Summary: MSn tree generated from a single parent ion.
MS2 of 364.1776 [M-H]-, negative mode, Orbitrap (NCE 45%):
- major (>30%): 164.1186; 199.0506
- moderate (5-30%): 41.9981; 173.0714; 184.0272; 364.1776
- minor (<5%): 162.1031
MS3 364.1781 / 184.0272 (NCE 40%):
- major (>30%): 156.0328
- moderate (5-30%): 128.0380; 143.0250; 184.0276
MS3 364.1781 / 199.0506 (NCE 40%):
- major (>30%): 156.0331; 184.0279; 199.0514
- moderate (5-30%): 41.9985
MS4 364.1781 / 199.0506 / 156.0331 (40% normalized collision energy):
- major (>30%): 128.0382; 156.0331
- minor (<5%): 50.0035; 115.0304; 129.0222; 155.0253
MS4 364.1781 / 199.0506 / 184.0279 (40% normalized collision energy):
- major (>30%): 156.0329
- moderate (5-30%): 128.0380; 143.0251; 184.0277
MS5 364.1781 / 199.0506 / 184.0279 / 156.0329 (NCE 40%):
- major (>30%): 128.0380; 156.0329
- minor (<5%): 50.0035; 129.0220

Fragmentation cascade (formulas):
C20H22N5O2-, minus C9H15N3 gives C11H7N2O2-, minus C2H3O gives C9H4N2O-
C20H22N5O2-, minus C9H15N3 gives C11H7N2O2-, minus CH3 gives C10H4N2O2-, minus CO gives C9H4N2O-
Formula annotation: C20H23N5O2. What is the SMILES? Cc1[nH]ncc1C1CCN(C(=O)Nc2ccc3ccc(=O)n(C)c3c2)CC1.
